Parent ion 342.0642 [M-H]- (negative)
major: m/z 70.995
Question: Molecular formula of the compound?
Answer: C13H12F3N5OS
Question: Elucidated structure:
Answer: Cc1nnsc1C(=O)NC1CN(c2cc(C(F)(F)F)ccn2)C1
Question: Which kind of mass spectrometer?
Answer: Orbitrap ID-X
Question: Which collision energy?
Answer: NCE 60%
